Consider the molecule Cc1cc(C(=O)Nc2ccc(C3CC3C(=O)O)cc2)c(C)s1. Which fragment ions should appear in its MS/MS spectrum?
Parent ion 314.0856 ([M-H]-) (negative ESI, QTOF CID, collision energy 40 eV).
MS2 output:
96.0045 [100] (C5H4S-), 109.0132 [8] (C6H5S-), 111.0257 [53] (C9H3-), 111.0287 [11] (C6H7S-), 111.0318 [9], 132.0799 [17], 156.0468 [15] (C10H6NO-), 269.0876 [6]
